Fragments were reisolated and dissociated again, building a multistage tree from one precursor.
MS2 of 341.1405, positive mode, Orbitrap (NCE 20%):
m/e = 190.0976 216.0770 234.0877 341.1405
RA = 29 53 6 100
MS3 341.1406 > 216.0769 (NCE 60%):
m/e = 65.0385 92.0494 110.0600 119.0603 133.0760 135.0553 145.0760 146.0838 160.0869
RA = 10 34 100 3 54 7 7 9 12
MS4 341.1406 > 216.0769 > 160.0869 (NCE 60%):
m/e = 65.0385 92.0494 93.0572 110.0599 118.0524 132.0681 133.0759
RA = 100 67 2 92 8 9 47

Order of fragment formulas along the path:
C18H18FN4O2+ -(C7H8FN)-> C11H10N3O2+ -(C2O2)-> C9H10N3+
ADDUCT: [M+H]+
FORMULA: C18H17FN4O2
SMILES: Cc1ccn2c(=O)c(NC(=O)Nc3ccc(C)c(F)c3)c(C)nc2c1
